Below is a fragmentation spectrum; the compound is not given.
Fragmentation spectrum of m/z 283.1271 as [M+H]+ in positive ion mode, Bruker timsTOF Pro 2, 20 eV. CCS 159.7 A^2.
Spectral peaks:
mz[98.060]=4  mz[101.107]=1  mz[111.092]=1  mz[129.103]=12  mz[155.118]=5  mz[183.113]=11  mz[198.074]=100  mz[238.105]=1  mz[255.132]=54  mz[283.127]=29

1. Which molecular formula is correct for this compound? C11H17F3N2O3
2. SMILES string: CCC1C(=O)NCCN1C(=O)CCOCC(F)(F)F
